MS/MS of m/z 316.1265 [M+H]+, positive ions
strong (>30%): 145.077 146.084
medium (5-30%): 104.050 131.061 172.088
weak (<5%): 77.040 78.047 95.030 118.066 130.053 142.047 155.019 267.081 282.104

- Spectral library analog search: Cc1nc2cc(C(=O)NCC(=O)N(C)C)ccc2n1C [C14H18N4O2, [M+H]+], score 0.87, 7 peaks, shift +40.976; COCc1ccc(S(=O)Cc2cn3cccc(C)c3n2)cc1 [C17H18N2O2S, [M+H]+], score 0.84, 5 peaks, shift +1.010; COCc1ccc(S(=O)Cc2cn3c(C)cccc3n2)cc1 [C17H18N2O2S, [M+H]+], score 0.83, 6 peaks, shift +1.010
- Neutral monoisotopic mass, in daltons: 315.1183
- Formula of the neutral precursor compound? C17H15F2N3O
- MS2 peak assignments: 146.084 C9H10N2+, 142.047 C7H6F2N+
- In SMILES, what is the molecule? Cc1nc2cc(C(=O)N(C)c3cc(F)ccc3F)ccc2n1C
- Instrument: Bruker timsTOF Pro 2
- CE: 60 eV
- CCS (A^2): 174.3
